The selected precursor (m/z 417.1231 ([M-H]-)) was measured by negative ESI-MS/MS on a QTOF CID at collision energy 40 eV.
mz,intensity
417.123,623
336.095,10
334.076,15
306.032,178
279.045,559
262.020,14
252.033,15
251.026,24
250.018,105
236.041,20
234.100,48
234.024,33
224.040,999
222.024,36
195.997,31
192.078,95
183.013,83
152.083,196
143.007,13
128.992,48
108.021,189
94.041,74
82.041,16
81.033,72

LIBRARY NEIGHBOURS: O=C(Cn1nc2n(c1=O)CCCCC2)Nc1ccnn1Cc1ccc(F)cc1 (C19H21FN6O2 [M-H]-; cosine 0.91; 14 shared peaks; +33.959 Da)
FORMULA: C19H20ClFN6O2
RDBE: 12
GROUPS: amide, benzene ring, pyrazole, aryl fluoride, aryl chloride
SMILES: O=C(Cn1nc2n(c1=O)CCCCC2)Nc1ccnn1Cc1ccc(Cl)c(F)c1
